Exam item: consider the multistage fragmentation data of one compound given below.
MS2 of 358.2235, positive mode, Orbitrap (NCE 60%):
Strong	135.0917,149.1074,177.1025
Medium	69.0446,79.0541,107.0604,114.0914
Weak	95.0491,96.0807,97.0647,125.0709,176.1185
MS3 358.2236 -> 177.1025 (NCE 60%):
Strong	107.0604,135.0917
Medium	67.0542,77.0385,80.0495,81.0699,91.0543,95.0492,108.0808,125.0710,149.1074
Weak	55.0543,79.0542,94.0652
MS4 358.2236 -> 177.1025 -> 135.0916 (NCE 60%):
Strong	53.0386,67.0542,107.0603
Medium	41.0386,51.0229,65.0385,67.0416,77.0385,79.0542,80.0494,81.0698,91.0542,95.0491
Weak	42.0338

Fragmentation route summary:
C19H28N5O2+ -(C9H15N3O)-> C10H13N2O+ -(C2H2O)-> C8H11N2+
Question: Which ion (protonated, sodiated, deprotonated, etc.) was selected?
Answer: [M+H]+
Question: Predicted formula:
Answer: C19H27N5O2
Question: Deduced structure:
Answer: O=C(CCc1n[nH]c2c1CCCC2)NC1CC(Cn2cccn2)CC1O
